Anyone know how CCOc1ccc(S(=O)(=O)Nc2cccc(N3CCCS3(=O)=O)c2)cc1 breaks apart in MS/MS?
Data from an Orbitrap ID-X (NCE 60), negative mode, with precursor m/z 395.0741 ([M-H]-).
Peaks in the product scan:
303.0812 (414, C15H15N2O3S-), 274.0420 (127, C13H10N2O3S-), 210.0797 (999), 209.0719 (282), 157.0531 (372), 91.0299 (157), 65.0142 (192)
